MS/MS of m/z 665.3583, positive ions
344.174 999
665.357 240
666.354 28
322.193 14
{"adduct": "[2M+Na]+", "formula": "C20H23N3O", "precursor_ion": "C40H46N6NaO2+", "fragments": "344.174 C20H23N3NaO+", "rdbe": "11", "instrument": "Bruker timsTOF Pro 2", "collision_energy": "20 eV", "ccs": "259.4"}
